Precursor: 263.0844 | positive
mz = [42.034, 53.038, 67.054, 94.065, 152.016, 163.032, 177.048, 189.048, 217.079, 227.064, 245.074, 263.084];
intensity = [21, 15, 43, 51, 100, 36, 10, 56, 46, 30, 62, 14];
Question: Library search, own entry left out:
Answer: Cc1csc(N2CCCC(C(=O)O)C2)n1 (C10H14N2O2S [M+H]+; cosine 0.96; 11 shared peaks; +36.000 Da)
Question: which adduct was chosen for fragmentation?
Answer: [M+H]+
Question: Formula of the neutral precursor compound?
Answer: C13H14N2O2S
Question: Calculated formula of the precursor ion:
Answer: C13H15N2O2S+
Question: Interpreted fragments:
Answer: 245.074 C13H13N2OS+; 217.079 C12H13N2S+; 189.048 C10H9N2S+; 94.065 C6H8N+; 67.054 C5H7+
Question: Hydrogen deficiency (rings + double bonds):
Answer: 8
Question: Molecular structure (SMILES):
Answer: O=C(O)C1CCCN(c2nc3ccccc3s2)C1
Question: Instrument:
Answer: Orbitrap ID-X
Question: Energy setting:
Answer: NCE 45%
